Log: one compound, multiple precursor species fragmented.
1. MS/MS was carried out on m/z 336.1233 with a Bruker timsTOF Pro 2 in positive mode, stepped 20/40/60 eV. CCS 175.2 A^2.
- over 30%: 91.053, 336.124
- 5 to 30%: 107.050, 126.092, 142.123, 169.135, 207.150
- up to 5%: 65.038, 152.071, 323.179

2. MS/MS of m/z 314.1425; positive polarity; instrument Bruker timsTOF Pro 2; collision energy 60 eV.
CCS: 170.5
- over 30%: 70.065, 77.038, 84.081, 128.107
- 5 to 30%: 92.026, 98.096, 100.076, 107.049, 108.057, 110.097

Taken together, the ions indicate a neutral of 313.1341 from 336.1233 as [M+Na]+, 313.1352 from 314.1425 as [M+H]+.
Formula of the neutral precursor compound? C15H23NO4S. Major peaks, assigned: from the [M+H]+ precursor, 128.107 C7H14NO+, 92.026 C6H4O+, 84.081 C5H10N+, 77.038 C6H5+, 70.065 C4H8N+. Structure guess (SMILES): COc1cccc(S(=O)(=O)CCN2CC(C)OCC2C)c1.
